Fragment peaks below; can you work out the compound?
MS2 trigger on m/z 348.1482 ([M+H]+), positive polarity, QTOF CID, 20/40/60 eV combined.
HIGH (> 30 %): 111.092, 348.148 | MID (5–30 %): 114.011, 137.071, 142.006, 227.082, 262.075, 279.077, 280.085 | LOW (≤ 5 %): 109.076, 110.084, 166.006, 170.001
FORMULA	C18H22ClN3O2
SMILES	Cc1nn(C)c(C)c1C(=O)Nc1cc(Cl)ccc1OC1CCCC1
NAME	N-[5-chloro-2-(cyclopentyloxy)phenyl]-1,3,5-trimethyl-1H-pyrazole-4-carboxamide
